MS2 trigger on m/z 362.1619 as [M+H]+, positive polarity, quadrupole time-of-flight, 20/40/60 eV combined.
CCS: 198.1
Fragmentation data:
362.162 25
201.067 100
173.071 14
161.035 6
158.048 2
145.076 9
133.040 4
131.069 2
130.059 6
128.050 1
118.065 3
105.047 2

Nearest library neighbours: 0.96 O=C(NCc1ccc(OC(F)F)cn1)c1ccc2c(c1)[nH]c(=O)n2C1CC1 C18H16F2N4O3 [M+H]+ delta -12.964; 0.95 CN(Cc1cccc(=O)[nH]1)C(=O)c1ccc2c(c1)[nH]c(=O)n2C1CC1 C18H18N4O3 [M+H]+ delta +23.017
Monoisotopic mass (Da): 361.1539
Candidate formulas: C20H19N5O2 (+2.1 ppm), C9H25ClFN9OS (-8.1 ppm), C12H26ClF2N5OS (+8.7 ppm); 66 CHNOPSFCl formulas within 10 ppm
MolecularFormula: C20H19N5O2
Ion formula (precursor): C20H20N5O2+
What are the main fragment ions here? 201.067 C11H9N2O2+, 173.071 C10H9N2O+, 161.035 C8H5N2O2+, 145.076 C9H9N2+, 133.040 C7H5N2O+
What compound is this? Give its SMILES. Cc1ccc2[nH]c(CNC(=O)c3ccc4c(c3)[nH]c(=O)n4C3CC3)nc2c1
